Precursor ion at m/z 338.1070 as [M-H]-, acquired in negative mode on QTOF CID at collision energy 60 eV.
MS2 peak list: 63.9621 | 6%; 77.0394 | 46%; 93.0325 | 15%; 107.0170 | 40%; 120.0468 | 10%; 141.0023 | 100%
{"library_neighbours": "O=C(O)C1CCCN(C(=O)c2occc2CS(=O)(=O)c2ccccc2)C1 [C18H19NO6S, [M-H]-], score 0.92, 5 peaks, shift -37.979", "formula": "C16H21NO5S", "smiles": "CC(C)S(=O)(=O)c1ccccc1C(=O)N1CCC(C)(C(=O)O)C1"}
